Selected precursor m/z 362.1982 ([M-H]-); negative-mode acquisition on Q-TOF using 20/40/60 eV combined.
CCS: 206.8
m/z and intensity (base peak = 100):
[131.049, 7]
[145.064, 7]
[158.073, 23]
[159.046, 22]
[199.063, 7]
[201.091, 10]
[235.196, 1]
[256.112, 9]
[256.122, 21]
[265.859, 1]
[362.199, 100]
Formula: C21H25N5O
Smiles: Cc1[nH]nc2ncc(C(=O)NC3CCN(C(C)c4ccccc4)CC3)cc12
